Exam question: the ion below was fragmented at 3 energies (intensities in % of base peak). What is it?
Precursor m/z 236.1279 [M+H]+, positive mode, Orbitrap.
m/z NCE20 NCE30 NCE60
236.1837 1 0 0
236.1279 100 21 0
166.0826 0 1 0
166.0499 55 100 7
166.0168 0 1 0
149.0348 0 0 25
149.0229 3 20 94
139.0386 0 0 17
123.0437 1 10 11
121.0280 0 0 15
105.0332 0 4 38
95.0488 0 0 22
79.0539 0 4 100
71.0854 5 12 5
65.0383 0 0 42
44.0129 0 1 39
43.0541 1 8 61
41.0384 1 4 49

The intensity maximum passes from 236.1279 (C13H18NO3+) at low energy to 79.0539 (C6H7+) at high energy.
Fragments	166.0499 C8H8NO3+, 149.0229 C8H5O3+, 123.0437 C7H7O2+, 121.0280 C7H5O2+, 105.0332 C7H5O+, 95.0488 C6H7O+, 79.0539 C6H7+, 71.0854 C5H11+
Formula	C13H17NO3
Smiles	C(C)(C)(C)CNC(=O)c1ccc(C(=O)O)cc1
